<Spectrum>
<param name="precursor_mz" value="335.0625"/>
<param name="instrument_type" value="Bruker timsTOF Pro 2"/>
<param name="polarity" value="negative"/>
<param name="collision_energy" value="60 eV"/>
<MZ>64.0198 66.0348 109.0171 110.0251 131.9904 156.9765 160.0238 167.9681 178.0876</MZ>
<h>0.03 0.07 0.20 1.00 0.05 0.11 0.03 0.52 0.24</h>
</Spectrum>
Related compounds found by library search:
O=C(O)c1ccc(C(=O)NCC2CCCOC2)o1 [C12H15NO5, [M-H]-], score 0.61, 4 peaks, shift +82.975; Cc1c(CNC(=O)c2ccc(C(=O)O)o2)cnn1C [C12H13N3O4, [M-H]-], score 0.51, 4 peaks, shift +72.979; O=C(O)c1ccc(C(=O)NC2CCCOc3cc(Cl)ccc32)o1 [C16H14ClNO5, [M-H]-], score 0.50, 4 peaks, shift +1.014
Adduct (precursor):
[M-H]-
Molecular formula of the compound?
C16H17ClN2O2S
Assign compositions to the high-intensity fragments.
178.0876 C10H12NO2-; 167.9681 C7H3ClNS-; 110.0251 C5H4NO2-
Elucidated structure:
O=C1CCC2(C(=O)NC3CCCC3)Sc3ccc(Cl)cc3N12
